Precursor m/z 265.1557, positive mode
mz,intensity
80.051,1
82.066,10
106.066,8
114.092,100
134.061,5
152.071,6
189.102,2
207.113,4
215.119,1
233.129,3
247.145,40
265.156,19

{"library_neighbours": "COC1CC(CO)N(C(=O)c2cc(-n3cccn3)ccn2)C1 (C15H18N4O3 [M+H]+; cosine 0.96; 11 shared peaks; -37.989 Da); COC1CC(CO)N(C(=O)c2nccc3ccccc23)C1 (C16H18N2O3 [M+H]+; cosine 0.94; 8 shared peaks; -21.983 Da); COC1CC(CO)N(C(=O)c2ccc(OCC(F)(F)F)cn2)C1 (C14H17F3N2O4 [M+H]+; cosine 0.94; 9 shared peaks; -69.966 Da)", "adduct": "[M+H]+", "formula": "C14H20N2O3", "precursor_ion": "C14H21N2O3+", "smiles": "c1cc(CC)cc(C(=O)N2CC(OC)CC2CO)n1", "name": "[(2S,4R)-1-(4-ethylpyridine-2-carbonyl)-4-methoxypyrrolidin-2-yl]methanol", "instrument": "Bruker timsTOF Pro 2", "collision_energy": "20 eV"}
